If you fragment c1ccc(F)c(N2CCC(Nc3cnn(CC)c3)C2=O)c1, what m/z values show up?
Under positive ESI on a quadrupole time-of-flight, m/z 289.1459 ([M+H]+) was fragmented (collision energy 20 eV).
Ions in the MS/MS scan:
#Peak m/z;Rel. Int.;Ion
97.077;3;C5H9N2+
111.080;4;
124.056;12;C7H7FN+
138.103;62;C7H12N3+
150.103;3;C8H12N3+
176.051;2;C10H7FNO+
206.109;3;
244.089;5;C13H11FN3O+
271.136;5;C15H16FN4+
272.123;4;
289.147;100;C15H18FN4O+
